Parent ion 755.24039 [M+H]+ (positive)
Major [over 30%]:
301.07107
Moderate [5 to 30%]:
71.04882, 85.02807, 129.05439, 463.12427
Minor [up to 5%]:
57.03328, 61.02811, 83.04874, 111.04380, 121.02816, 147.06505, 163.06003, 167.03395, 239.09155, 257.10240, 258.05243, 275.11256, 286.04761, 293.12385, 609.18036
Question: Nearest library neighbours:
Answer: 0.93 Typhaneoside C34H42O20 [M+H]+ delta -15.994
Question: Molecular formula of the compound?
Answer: C34H42O19
Question: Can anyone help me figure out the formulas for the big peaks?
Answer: 463.12427 C22H23O11+, 301.07107 C16H13O6+, 286.04761 C15H10O6+, 147.06505 C6H11O4+, 129.05439 C6H9O3+, 85.02807 C4H5O2+, 71.04882 C4H7O+
Question: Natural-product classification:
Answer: Shikimates and Phenylpropanoids; Flavonoids
Question: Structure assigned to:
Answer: Oxytroflavoside G
Question: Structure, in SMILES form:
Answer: O(C1OC(C)C(O)C(O)C1O)C1C(Oc2c(-c3ccc(O)cc3)oc3cc(OC)cc(O)c3c2=O)OC(COC2OC(C)C(O)C(O)C2O)C(O)C1O
Question: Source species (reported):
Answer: Oxytropis falcata
Question: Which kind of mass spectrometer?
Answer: Orbitrap ID-X
Question: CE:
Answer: stepped or merged NCE 15/20/60
